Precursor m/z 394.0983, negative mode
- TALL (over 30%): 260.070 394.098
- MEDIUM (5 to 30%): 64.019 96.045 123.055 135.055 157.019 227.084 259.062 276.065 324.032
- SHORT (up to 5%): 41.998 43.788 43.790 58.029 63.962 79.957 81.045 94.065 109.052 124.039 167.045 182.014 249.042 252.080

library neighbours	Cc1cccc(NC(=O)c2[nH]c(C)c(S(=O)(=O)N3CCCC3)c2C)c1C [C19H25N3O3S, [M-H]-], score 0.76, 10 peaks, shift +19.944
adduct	[M-H]-
formula	C18H22ClN3O3S
precursor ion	C18H21ClN3O3S-
fragments	324.032 C14H13ClN2O3S-, 259.062 C14H12ClN2O-, 157.019 C6H7NO2S-, 135.055 C7H7N2O-, 63.962 O2S-
class	Carboxylic acids and derivatives / Carboxylic acid derivatives
groups	amide, sulfonamide, benzene ring, pyrrolidine, aryl chloride
smiles	Cc1[nH]c(C(=O)NCc2ccccc2Cl)c(C)c1S(=O)(=O)N1CCCC1
name	N-[(2-CHLOROPHENYL)METHYL]-3,5-DIMETHYL-4-(PYRROLIDINE-1-SULFONYL)-1H-PYRROLE-2-CARBOXAMIDE
instrument	Orbitrap ID-X
collision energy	merged NCE 20/45/60
